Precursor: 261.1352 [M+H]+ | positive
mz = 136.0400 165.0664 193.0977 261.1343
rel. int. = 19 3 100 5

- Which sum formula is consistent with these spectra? C13H16N4O2
- Main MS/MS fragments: 193.0977 C10H13N2O2+, 165.0664 C8H9N2O2+, 136.0400 C7H6NO2+
- Resolved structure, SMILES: COc1ncccc1C(=O)NCCCn1ccnc1
- Which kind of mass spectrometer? Bruker timsTOF Pro 2
- Energy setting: 20 eV
- CCS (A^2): 162.7
